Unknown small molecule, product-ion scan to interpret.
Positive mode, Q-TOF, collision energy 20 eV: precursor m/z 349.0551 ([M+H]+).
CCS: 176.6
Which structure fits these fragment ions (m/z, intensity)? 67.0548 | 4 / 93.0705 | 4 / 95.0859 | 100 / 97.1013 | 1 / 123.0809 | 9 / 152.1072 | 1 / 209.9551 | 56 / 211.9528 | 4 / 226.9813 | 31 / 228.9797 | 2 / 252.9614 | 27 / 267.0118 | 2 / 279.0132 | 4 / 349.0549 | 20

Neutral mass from [M+H]+: 349.0551 - 1.0073 = 348.0478 Da.
The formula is C16H17BrN2O2 (+1.4 ppm, RDBE 9).
Fragment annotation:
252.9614 C9H6BrN2O2+, loss of C7H12
226.9813 C8H8BrN2O+, loss of C8H10O
209.9551 C8H5BrNO+, loss of C8H13NO
123.0809 C8H11O+, loss of C8H7BrN2O
95.0859 C7H11+, loss of C9H7BrN2O2
The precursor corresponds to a C16H17BrN2O2 species with structure O=C(NCc1nc2cc(Br)ccc2o1)C(C1CC1)C1CC1.
